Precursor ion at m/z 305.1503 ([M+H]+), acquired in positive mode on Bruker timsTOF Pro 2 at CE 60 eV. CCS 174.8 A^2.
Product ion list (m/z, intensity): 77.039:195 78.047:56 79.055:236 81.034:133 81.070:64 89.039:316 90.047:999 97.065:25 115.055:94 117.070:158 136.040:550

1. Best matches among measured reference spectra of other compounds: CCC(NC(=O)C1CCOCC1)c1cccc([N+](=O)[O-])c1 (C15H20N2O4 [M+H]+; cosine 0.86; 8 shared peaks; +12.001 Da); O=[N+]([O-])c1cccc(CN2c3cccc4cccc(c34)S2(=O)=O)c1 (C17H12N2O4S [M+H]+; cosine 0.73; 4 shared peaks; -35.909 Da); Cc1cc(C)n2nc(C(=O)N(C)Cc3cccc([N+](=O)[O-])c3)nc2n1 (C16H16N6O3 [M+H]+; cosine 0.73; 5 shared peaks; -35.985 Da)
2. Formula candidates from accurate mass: C16H20N2O4 (+2.4 ppm), C13H24ClF3O2 (+4.4 ppm), C7H19F3N8S (+8.1 ppm), C15H23F2O2P (+8.7 ppm); 29 CHNOPSFCl formulas within 10 ppm
3. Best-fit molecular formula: C16H20N2O4
4. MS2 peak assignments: 136.040 C7H6NO2+, 117.070 C9H9+, 115.055 C9H7+, 90.047 C7H6+, 89.039 C7H5+, 81.034 C5H5O+, 79.055 C6H7+, 77.039 C6H5+
5. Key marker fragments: 77.039 = phenyl
6. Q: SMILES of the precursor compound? CCC(NC(=O)C1CC2CCC1O2)c1cccc([N+](=O)[O-])c1
